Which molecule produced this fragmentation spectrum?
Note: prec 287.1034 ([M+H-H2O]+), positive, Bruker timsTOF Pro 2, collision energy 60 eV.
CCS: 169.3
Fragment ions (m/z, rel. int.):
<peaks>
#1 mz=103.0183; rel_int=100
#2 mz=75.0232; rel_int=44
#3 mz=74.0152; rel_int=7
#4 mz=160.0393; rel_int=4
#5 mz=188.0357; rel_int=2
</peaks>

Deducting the [M+H-H2O]+ adduct from the precursor gives 287.1034 + 17.0033 = 304.1067 Da.
Mass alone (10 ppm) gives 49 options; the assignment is C15H16N2O5, error +2.5 ppm, RDBE 9.
Can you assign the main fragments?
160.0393 C9H6NO2+, loss of C6H9NO2
103.0183 C7H3O+, loss of C8H12N2O3
75.0232 C6H3+, loss of C9H12N2O4
74.0152 C6H2+, loss of C9H13N2O4
Best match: N1(C)C(=O)c2ccc(C(=O)NCC(C)(C)C(=O)O)cc2C1=O [C15H16N2O5]
